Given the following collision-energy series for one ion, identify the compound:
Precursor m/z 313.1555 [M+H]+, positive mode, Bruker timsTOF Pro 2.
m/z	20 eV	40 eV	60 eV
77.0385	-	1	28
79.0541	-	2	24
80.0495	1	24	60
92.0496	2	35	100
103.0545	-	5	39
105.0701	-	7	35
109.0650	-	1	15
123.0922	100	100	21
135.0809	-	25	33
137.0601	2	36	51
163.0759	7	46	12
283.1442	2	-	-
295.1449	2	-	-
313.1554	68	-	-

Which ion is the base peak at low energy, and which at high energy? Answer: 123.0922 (C7H11N2+) and 92.0496 (C6H6N+), respectively.
1. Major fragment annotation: 163.0759 C10H11O2+, 137.0601 C8H9O2+, 135.0809 C9H11O+, 123.0922 C7H11N2+, 109.0650 C7H9O+, 105.0701 C8H9+, 103.0545 C8H7+, 92.0496 C6H6N+
2. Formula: C18H20N2O3
3. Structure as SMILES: n1ccccc1CN(C)C(=O)C1COc2cc(OC)ccc2C1
